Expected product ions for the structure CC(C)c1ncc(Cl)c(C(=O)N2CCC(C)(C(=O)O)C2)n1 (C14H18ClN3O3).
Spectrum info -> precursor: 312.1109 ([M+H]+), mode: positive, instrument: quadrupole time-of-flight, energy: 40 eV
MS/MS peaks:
82.065:114 83.073:113 84.081:61 85.980:77 112.990:778 155.038:999 157.053:139 266.106:116
Collision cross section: 167.3
